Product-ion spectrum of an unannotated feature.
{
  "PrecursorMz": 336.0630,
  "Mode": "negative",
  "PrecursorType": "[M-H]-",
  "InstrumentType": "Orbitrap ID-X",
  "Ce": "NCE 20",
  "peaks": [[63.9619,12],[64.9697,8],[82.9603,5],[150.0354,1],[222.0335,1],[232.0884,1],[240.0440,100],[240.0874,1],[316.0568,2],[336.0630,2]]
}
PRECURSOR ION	C12H13F3N3O3S-
FRAGMENTS	240.0440 C9H10N3O3S-, 64.9697 HO2S-, 63.9619 O2S-
FORMULA	C12H14F3N3O3S
RDBE	6
GROUPS	sulfonamide, furan, pyrazole, trifluoromethyl
SMILES	Cn1nccc1-c1ccc(CNS(=O)(=O)CCC(F)(F)F)o1
